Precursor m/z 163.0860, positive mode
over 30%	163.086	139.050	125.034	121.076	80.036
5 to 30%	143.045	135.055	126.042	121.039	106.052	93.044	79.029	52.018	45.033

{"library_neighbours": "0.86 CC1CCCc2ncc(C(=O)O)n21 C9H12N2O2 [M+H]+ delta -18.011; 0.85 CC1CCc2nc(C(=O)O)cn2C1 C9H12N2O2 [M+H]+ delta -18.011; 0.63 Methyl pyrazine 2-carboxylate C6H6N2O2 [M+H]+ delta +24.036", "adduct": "[M+H-H2O]+", "formula": "C9H12N2O2", "fragments": "135.055 C7H7N2O+, 121.076 C7H9N2+, 121.039 C6H5N2O+, 106.052 C6H6N2+, 93.044 C5H5N2+, 80.036 C4H4N2+, 79.029 C4H3N2+", "groups": "carboxylic acid; imidazole", "smiles": "CC1CCCc2nc(C(=O)O)cn21", "instrument": "Orbitrap ID-X", "collision_energy": "45% (normalized)"}
